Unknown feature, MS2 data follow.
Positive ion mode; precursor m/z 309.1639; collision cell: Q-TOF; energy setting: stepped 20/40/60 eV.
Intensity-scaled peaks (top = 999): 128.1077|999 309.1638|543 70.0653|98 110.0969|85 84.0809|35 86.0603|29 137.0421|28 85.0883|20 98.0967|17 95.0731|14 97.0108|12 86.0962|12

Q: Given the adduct [M+H]+, what is the neutral mass? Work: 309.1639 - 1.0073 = 308.1566 Da.
27 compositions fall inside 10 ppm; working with C16H24N2O2S (+2.5 ppm; RDBE 6).
Working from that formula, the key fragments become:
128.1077 C7H14NO+, loss of C9H11NOS
110.0969 C7H12N+, loss of C9H13NO2S
84.0809 C5H10N+, loss of C11H15NO2S
70.0653 C4H8N+, loss of C12H17NO2S; pyrrolinium (proline/pyrrolidine immonium)
Annotated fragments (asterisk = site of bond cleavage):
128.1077 *CN1CC(C)OC(C)C1
70.0653 *C1CCCN1*
Confirmed: CC1CN(CC(=O)N2CCCC2c2cccs2)CC(C)O1 (C16H24N2O2S).
